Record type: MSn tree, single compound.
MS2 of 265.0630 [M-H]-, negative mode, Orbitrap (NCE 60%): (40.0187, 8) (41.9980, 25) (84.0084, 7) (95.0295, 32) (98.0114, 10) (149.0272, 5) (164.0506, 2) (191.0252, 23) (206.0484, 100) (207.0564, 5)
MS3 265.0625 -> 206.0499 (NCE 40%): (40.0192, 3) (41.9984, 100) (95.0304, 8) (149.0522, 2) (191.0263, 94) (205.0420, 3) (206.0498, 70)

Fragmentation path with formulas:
C12H10FN2O4- -(C2H3O2)-> C10H7FN2O2-
Which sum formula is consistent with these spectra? C12H11FN2O4. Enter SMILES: CC1(c2ccc(F)cc2)NC(=O)N(CC(=O)O)C1=O.
